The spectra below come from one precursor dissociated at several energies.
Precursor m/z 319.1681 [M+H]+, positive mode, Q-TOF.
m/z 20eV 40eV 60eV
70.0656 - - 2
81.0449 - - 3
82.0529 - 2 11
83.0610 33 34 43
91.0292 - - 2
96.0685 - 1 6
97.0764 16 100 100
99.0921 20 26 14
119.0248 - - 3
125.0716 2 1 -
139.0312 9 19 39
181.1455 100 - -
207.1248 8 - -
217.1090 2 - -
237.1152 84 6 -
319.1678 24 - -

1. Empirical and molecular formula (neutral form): C15H19FN6O
2. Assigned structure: CN1CCN(C(=O)Nc2ccncc2F)CC1c1nccn1C
3. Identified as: N-(3-fluoropyridin-4-yl)-4-methyl-3-(1-methyl-1H-imidazol-2-yl)piperazine-1-carboxamide
